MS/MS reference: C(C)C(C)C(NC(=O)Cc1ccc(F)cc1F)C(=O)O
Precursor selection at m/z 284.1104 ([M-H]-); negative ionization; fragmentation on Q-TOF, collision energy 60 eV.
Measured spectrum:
# M/Z, Relative [%], label
87.026, 14, 
107.027, 6, 
107.036, 6, 
113.006, 9, 
127.036, 4, C7H5F2-
130.031, 3, 
130.088, 100, C6H12NO2-
134.038, 7, 
134.041, 6, C8H5FN-
149.028, 19, C8H4FNO-
150.035, 7, 
153.014, 5, 
153.018, 4, 
162.033, 7, 
162.038, 10, 
CCS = 167.9
